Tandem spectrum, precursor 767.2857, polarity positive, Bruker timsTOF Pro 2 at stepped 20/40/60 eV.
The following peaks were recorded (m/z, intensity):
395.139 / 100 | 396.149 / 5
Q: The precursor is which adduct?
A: [2M+Na]+
Q: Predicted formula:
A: C20H21FN2O4
